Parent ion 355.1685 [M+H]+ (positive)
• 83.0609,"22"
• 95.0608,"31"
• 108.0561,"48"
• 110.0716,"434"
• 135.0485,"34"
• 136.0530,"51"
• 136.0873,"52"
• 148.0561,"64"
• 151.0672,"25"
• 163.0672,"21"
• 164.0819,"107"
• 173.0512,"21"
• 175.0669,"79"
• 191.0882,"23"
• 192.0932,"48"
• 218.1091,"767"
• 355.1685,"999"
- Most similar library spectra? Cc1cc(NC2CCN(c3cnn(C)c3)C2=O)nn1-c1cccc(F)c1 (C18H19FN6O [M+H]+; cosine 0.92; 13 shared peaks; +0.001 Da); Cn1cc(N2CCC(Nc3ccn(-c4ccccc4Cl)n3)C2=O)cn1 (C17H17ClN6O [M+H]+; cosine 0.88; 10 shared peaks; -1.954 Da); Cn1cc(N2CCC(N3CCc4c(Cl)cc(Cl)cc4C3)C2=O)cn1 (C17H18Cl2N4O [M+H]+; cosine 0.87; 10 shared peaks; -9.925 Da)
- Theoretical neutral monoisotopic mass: 354.1604
- Which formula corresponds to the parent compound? C18H19FN6O
- For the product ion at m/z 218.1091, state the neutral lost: C6H7N3O
- From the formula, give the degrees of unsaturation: 12
- Molecular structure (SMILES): Cc1cc(F)ccc1-n1ccc(NC2CCN(c3cnn(C)c3)C2=O)n1
- Instrument: Bruker timsTOF Pro 2
- Collision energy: 20/40/60 eV combined
- CCS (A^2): 186.6
